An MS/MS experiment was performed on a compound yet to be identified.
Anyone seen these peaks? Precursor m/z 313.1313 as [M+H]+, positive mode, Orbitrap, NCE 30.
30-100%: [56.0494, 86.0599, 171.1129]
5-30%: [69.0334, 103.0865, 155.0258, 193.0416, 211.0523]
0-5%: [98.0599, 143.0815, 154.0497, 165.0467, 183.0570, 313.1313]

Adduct [M+H]+ -> M = 313.1313 - 1.0073 = 312.1240 Da
Formula: C15H21ClN2O3, -0.1 ppm, RDBE 6 (one of 18 candidates at 5 ppm).
Reading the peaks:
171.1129 C8H15N2O2+, loss of C7H7ClO
103.0865 C4H11N2O+, loss of C11H11ClO2
86.0599 C4H8NO+, loss of C11H14ClNO2
69.0334 C4H5O+, loss of C11H17ClN2O2
56.0494 C3H6N+, loss of C12H16ClNO3
Candidate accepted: c1(OCCCC(=O)NN2CCOCC2)ccc(Cl)cc1C, C15H21ClN2O3.
